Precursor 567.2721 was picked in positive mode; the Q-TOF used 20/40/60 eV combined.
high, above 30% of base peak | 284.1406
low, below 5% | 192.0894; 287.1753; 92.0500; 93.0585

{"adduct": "[2M+H]+", "formula": "C16H17N3O2", "precursor_ion": "C32H35N6O4+", "groups": "aniline nitrogen; carbamate; benzene ring; pyridine", "smiles": "Cc1ccc(NCc2cccnc2)cc1N1CCOC1=O"}
